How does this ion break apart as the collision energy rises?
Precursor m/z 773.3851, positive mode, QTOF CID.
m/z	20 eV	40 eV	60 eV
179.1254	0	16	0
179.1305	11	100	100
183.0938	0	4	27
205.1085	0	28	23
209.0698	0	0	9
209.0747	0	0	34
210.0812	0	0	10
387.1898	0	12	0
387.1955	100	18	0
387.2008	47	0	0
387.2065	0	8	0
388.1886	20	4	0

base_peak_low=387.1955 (C19H27N6OS+); base_peak_high=179.1305 (C9H15N4+)
1. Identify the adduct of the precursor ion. [2M+H]+
2. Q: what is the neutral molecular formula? C19H26N6OS
3. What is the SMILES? CCC1CCc2nc(NC(=O)NC3CCN(c4cccnn4)CC3)sc2C1
